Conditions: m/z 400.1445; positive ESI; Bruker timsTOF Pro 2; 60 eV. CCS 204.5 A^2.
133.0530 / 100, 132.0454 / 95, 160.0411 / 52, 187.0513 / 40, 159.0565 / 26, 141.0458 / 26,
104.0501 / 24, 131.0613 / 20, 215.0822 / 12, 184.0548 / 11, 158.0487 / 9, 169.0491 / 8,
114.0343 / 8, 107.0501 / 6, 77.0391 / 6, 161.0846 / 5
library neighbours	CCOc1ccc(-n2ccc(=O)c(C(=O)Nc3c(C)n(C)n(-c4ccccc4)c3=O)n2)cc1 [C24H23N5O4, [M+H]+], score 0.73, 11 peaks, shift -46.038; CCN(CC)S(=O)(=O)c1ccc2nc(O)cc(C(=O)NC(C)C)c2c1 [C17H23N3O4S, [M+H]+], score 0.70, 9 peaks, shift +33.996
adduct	[M+H]+
formula	C19H21N5O3S
precursor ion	C19H22N5O3S+
diagnostic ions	77.0391 = phenyl
smiles	c1(OCC)ccc(-n2ccc(=O)c(C(=O)Nc3nnc(CC(C)C)s3)n2)cc1
